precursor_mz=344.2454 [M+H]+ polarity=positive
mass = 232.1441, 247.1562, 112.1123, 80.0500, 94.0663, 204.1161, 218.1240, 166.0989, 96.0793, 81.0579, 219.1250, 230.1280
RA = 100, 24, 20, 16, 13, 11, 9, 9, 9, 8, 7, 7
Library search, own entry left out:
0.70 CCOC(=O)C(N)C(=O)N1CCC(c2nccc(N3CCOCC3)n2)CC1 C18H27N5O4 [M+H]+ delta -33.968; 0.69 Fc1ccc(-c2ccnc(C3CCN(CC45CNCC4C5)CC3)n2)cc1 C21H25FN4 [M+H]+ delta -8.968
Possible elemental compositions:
C16H30FN5O2 (-0.7 ppm), C11H31ClFN9 (+1.8 ppm), C17H34N3O2P (-2.2 ppm), C19H29N5O (+2.7 ppm), C13H31F2N5O3 (-4.0 ppm); 10 CHNOPSFCl formulas within 10 ppm
State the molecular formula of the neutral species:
C19H29N5O
Can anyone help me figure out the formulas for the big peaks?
247.1562 C13H19N4O+, 232.1441 C13H18N3O+, 112.1123 C7H14N+
Functional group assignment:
secondary amine; tertiary amine; piperidine; morpholine; pyrrolidine; pyrimidine
SMILES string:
c1cc(N2CCOCC2)nc(C2CCN(CC34CNCC3C4)CC2)n1
Instrument:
Bruker timsTOF Pro 2
Collision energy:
60 eV
Collision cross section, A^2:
187.9
